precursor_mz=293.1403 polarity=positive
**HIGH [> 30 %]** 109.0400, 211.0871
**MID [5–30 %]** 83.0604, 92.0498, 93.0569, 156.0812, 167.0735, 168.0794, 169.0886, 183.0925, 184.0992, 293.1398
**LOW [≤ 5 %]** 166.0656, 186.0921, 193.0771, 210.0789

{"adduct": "[M+H]+", "neutral_mass": "292.1324", "candidate_formulas": "C17H16N4O (+2.1 ppm), C13H21FO6 (+2.8 ppm), C9H20N6O3S (+4.3 ppm), C12H16F4N4 (+6.6 ppm), C12H22FN2O3P (-7.5 ppm); 25 CHNOPSFCl formulas within 10 ppm", "formula": "C17H16N4O", "fragments": "211.0871 C13H11N2O+, 183.0925 C12H11N2+, 109.0400 C5H5N2O+", "groups": "amide; benzene ring; pyridine; pyrazole", "smiles": "Cn1nccc1C(=O)Nc1ccc(Cc2ccncc2)cc1", "instrument": "Bruker timsTOF Pro 2", "collision_energy": "40 eV", "ccs": "184.3"}
